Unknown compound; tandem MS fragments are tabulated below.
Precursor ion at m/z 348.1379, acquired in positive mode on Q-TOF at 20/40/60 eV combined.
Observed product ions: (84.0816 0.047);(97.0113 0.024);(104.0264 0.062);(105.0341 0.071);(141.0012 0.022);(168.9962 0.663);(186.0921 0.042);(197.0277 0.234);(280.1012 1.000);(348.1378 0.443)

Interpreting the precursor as [M+H]+ gives M = 348.1379 - 1.0073, i.e. 347.1306 Da.
69 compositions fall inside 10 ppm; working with C17H21N3O3S (+0.8 ppm; RDBE 9).
Subformula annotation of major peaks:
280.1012 C14H18NO3S+, loss of C3H4N2
197.0277 C9H9O3S+, loss of C8H13N3
186.0921 C12H12NO+, loss of C5H10N2O2S
168.9962 C7H5O3S+, loss of C10H17N3
105.0341 C7H5O+, loss of C10H17N3O2S; benzoyl
84.0816 C5H10N+, loss of C12H12N2O3S
Fragmentation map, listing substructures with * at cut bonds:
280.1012 *CC1CCCN1C(=O)c1ccccc1S(=O)(=O)CC
197.0277 *C(=O)c1ccccc1S(=O)(=O)CC
186.0921 *CC1CCCN1C(=O)c1ccccc1*
168.9962 *C(=O)c1ccccc1S(*)(=O)=O
Best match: CCS(=O)(=O)c1ccccc1C(=O)N1CCCC1Cn1cccn1 [C17H21N3O3S]
